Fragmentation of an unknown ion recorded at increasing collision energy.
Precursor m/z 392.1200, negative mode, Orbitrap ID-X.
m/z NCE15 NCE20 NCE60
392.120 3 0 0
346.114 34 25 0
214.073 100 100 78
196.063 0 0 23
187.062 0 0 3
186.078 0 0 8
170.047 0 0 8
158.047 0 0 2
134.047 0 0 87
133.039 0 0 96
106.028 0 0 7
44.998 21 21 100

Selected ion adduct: [M+HCOO]-. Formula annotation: C15H17N5O5. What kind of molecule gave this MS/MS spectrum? Nucleosides, nucleotides, and analogues > Purine nucleosides. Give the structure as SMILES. OCC1OC(n2cnc3c(NCc4ccco4)ncnc32)C(O)C1O. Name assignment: Kinetin riboside.
